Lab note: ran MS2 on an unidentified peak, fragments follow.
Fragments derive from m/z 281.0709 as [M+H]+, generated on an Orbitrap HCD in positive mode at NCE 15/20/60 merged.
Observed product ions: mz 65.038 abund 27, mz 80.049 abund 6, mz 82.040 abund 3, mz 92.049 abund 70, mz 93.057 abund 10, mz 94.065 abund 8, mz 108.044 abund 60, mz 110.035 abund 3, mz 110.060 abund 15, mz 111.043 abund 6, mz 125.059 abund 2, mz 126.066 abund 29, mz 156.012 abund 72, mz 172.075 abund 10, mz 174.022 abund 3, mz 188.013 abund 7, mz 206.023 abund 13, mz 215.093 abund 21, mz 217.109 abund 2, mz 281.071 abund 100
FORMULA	C11H12N4O3S
SMILES	Nc1ccc(S(=O)(=O)Nc2ncc(OC)cn2)cc1
NAME	sulfameter
